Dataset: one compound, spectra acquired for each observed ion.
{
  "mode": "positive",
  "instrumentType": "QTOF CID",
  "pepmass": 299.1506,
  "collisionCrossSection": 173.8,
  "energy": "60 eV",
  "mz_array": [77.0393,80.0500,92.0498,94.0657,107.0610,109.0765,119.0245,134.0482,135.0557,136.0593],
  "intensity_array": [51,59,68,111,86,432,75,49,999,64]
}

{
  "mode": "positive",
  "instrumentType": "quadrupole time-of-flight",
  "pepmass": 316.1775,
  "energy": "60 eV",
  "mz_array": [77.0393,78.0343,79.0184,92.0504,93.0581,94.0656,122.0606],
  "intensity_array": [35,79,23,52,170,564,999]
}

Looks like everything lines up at 315.1699 from 299.1506 as [M+H-NH3]+, 315.1702 from 316.1775 as [M+H]+ neutral.
{"formula": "C16H21N5O2", "fragments": "from the [M+H]+ precursor, 122.0606 C7H8NO+; 94.0656 C6H8N+; 93.0581 C6H7N+; 92.0504 C6H6N+; 78.0343 C5H4N+", "smiles": "n1(C)cc(C2CN(Cc3ccc(OC)nc3)CC2C(N)=O)cn1"}
